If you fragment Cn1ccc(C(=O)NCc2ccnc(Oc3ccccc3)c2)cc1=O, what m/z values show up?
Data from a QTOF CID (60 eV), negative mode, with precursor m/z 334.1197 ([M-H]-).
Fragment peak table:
(80.052,18) <C5H6N->
(93.035,100) <C6H5O->
(108.046,8) <C6H6NO->
CCS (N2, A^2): 190.0
